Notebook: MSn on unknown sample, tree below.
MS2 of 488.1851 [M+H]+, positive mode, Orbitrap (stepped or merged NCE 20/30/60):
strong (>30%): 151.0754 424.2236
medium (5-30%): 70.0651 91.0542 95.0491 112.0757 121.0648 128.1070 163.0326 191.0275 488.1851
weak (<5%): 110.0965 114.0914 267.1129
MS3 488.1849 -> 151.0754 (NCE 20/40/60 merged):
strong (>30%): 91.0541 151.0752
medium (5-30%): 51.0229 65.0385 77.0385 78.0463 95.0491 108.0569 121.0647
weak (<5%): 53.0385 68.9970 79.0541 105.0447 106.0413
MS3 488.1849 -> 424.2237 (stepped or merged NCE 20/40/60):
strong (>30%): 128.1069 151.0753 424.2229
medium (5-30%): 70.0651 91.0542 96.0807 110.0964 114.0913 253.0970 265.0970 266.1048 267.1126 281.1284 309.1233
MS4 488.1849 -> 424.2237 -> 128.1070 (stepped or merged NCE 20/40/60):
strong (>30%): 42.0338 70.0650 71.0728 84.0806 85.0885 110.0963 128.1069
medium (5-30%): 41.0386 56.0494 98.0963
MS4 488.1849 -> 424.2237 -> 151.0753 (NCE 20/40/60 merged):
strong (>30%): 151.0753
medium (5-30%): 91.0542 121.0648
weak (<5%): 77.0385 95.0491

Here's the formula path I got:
C24H30N3O6S+ -(C15H19N3O4S)-> C9H11O2+
Formula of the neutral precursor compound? C24H29N3O6S
Assigned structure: c1c(CS(=O)(=O)c2nc3ccccc3n2CC(=O)N2CC(C)OC(C)C2)cc(OC)cc1OC
